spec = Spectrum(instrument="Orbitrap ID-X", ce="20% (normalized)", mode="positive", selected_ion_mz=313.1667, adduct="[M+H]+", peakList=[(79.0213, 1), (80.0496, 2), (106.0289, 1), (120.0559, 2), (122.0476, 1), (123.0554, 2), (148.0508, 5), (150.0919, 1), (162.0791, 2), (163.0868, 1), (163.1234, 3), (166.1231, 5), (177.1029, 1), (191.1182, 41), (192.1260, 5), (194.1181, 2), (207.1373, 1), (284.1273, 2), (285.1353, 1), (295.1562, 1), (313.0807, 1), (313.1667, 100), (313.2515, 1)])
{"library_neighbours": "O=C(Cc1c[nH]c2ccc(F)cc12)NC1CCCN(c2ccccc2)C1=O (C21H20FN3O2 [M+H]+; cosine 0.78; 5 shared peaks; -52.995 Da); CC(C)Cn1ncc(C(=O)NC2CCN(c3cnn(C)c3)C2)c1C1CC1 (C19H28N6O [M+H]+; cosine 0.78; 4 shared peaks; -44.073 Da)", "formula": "C17H20N4O2", "fragments": "192.1260 C11H16N2O+, 191.1182 C11H15N2O+, 166.1231 C10H16NO+", "smiles": "CCN(CC)c1ccc(C=NNC(=O)c2ccncc2)c(O)c1"}
